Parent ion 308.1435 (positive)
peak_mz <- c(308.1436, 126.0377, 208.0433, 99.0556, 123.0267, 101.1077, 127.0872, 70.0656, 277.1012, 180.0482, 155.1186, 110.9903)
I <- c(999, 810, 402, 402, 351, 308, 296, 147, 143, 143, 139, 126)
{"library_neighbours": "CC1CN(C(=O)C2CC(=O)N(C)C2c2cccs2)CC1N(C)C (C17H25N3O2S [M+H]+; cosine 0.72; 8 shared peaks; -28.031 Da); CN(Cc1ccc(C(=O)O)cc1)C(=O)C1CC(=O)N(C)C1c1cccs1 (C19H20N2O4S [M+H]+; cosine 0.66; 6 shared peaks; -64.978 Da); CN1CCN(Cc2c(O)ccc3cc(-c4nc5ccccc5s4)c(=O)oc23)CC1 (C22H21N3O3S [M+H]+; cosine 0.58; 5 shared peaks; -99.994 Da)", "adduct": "[M+H]+", "formula": "C15H21N3O2S", "precursor_ion": "C15H22N3O2S+", "fragments": "208.0433 C10H10NO2S+, 126.0377 C6H8NS+, 99.0556 C4H7N2O+", "rdbe": "7", "smiles": "CN(C(=O)C1CC(=O)N(C)C1c1cccs1)C1CCNC1", "name": "N,1-dimethyl-5-oxo-N-(pyrrolidin-3-yl)-2-(thiophen-2-yl)pyrrolidine-3-carboxamide", "instrument": "Bruker timsTOF Pro 2", "collision_energy": "20/40/60 eV combined", "ccs": "177.6"}
